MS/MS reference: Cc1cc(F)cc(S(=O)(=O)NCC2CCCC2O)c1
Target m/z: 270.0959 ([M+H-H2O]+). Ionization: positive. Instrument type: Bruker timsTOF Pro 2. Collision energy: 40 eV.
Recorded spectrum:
(79.0542 6) C6H7+
(81.0700 6) C6H9+
(83.0291 13)
(89.0388 2) C7H5+
(109.0454 100) C7H6F+
CCS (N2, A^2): 162.3
